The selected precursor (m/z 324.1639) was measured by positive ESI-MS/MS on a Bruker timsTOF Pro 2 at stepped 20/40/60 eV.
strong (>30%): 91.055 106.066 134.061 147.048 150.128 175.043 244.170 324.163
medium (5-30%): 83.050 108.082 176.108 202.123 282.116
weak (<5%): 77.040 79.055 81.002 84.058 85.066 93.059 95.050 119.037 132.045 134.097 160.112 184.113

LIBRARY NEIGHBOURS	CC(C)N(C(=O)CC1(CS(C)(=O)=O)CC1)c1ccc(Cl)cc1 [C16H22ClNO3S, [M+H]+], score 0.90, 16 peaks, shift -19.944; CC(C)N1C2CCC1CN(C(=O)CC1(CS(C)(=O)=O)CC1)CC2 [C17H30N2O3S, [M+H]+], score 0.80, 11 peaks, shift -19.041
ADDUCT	[M+H]+
FORMULA	C17H25NO3S
PRECURSOR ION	C17H26NO3S+
FRAGMENTS	175.043 C7H11O3S+; 150.128 C10H16N+; 147.048 C6H11O2S+; 134.061 C8H8NO+; 91.055 C7H7+
GROUPS	amide; sulfone; benzene ring
SMILES	Cc1ccccc1N(C(=O)CC1(CS(C)(=O)=O)CC1)C(C)C
NAME	2-[1-(methanesulfonylmethyl)cyclopropyl]-N-(2-methylphenyl)-N-(propan-2-yl)acetamide
